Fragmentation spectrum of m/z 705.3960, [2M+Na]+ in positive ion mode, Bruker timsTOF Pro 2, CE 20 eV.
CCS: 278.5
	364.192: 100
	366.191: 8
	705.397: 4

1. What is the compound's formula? C18H31NO3S
